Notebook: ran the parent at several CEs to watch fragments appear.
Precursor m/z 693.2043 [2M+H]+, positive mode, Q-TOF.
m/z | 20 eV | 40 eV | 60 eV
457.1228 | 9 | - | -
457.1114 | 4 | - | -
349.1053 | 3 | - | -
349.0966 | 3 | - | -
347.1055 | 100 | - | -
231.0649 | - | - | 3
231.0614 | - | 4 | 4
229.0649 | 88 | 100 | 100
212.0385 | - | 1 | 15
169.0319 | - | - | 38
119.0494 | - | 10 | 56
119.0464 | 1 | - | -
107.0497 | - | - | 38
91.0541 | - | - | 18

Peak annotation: 212.0385 C9H10NO3S+; 169.0319 C8H9O2S+; 119.0494 C8H7O+; 107.0497 C7H7O+; 91.0541 C7H7+. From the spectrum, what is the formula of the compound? C17H18N2O4S. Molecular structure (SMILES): CS(=O)(=O)c1ccc(CNC(=O)NC2COc3ccccc32)cc1. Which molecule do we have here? 3-(2,3-dihydro-1-benzofuran-3-yl)-1-[(4-methanesulfonylphenyl)methyl]urea.
